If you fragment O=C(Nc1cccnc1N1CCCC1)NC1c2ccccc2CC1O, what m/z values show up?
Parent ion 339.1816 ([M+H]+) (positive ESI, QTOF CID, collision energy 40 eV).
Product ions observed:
| m/z | rel. int. | ion |
|---|---|---|
| 190.0981 | 100 | C10H12N3O+ |
| 164.1187 | 57 | C9H14N3+ |
| 148.0511 | 53 | C7H6N3O+ |
| 133.0653 | 27 | C9H9O+ |
| 136.0510 | 14 | C6H6N3O+ |
| 162.1031 | 14 | C9H12N3+ |
| 122.0716 | 11 | C6H8N3+ |
| 188.0823 | 10 | C10H10N3O+ |
| 105.0703 | 7 | C8H9+ |
| 120.0561 | 5 | C6H6N3+ |
| 115.0551 | 3 | C9H7+ |
Collision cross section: 183.0
